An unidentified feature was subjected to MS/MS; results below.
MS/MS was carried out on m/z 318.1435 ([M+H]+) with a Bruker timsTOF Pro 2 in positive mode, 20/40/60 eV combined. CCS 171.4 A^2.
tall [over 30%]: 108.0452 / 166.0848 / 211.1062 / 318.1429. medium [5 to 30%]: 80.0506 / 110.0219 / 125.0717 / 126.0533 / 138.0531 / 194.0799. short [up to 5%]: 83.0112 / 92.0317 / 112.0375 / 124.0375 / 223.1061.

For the [M+H]+ case the neutral comes to 318.1435 - 1.0073 = 317.1362 Da.
40 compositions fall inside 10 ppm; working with C14H18F3N3O2 (+3.5 ppm; RDBE 6).
The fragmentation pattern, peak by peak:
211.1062 C8H14F3N2O+, loss of C6H5NO
194.0799 C8H11F3NO+, loss of C6H8N2O
166.0848 C7H11F3N+, loss of C7H8N2O2
138.0531 C5H7F3N+, loss of C9H12N2O2
126.0533 C4H7F3N+, loss of C10H12N2O2
112.0375 C3H5F3N+, loss of C11H14N2O2
110.0219 C3H3F3N+, loss of C11H16N2O2
Which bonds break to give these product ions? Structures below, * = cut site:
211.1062 *NC(=O)C1CCCN(CC(F)(F)F)C1
194.0799 *C(=O)C1CCCN(CC(F)(F)F)C1
166.0848 *C1CCCN(CC(F)(F)F)C1
Structure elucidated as O=C(NCc1ccc(O)nc1)C1CCCN(CC(F)(F)F)C1; its formula is C14H18F3N3O2.
